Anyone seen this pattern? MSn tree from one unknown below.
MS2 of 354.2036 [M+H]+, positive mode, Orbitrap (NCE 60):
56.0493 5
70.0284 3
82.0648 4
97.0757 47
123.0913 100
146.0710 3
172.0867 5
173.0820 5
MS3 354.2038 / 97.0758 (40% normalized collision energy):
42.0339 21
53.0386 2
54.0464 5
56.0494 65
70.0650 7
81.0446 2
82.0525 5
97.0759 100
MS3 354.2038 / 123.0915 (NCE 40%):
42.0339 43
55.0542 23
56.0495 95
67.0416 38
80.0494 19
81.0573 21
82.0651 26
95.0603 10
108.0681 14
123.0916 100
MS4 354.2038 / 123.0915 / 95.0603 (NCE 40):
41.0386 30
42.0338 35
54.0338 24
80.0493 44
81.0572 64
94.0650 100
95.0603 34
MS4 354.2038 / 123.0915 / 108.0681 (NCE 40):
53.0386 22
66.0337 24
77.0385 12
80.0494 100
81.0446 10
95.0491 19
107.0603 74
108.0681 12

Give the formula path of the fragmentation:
C18H24N7O+, minus C13H15N5O gives C5H9N2+
C18H24N7O+, minus C11H13N5O gives C7H11N2+, minus C2H4 gives C5H7N2+
C18H24N7O+, minus C11H13N5O gives C7H11N2+, minus CH3 gives C6H8N2+
1. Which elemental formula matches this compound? C18H23N7O
2. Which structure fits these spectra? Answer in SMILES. Cc1c(C(C)NC(=O)N2CCN(c3ccc(C#N)cn3)CC2)cnn1C
